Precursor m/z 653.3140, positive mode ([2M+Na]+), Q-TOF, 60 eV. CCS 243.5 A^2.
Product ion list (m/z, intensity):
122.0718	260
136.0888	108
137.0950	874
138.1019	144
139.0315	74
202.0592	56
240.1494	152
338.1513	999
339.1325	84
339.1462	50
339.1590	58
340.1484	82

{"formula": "C14H25N3O3S", "smiles": "CCOCC1CCCN(S(=O)(=O)c2c[nH]c(C(C)C)n2)C1"}
